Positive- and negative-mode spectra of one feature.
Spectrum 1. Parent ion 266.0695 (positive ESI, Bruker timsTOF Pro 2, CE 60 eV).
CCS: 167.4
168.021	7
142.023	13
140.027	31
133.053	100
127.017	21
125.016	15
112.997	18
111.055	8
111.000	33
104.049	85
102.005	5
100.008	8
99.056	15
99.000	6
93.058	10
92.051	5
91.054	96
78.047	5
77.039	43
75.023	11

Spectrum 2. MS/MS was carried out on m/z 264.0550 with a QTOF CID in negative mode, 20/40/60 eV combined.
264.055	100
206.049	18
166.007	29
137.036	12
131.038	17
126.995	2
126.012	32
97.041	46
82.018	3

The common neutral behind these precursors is 265.0622 from 266.0695 as [M+H]+; 265.0623 from 264.0550 as [M-H]-.
Which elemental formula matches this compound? C12H12ClN3O2. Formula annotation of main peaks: from the [M-H]- precursor, 206.049 C10H9ClN3-, 166.007 C8H5ClNO-, 137.036 C6H5N2O2-, 126.012 C6H5ClN-, 97.041 C4H5N2O-. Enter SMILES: Cn1cc(OCC(=O)Nc2cccc(Cl)c2)cn1. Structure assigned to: N-(3-chlorophenyl)-2-[(1-methyl-1H-pyrazol-4-yl)oxy]acetamide.
